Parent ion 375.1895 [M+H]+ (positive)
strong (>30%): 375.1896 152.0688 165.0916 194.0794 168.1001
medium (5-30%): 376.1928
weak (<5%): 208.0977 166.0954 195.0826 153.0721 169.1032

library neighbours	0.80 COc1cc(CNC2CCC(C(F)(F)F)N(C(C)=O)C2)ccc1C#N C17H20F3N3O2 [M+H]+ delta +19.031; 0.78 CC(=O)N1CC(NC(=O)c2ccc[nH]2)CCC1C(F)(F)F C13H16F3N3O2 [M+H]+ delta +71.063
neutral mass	374.1817
candidate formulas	C18H25F3N2O3 (+1.3 ppm), C12H27FN4O8 (+2.5 ppm), C16H30F3O4P (-3.1 ppm), C23H31ClS (-3.4 ppm); 74 CHNOPSFCl formulas within 10 ppm
formula	C18H25F3N2O3
smiles	COc1ccc(CCNC(=O)N2CCC(C(F)(F)F)C2(C)C)c(OC)c1
instrument	Bruker timsTOF Pro 2
collision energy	20 eV
ccs	181.2
